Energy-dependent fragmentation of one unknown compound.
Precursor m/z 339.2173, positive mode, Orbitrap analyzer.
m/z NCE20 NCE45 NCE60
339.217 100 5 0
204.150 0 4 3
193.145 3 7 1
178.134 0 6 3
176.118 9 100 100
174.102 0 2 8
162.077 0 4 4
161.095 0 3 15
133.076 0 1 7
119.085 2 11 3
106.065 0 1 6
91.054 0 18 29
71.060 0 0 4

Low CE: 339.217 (C20H27N4O+) most intense. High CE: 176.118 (C10H14N3+) most intense.
1. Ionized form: [M+H]+
2. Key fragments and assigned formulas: 176.118 C10H14N3+; 161.095 C9H11N3+; 119.085 C9H11+; 91.054 C7H7+
3. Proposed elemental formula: C20H26N4O
4. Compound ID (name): N-[2-(dimethylamino)-5,6,7,8-tetrahydroquinazolin-6-yl]-2-phenylbutanamide
5. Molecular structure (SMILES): CN(C)c1ncc2c(n1)CCC(NC(=O)C(CC)c1ccccc1)C2
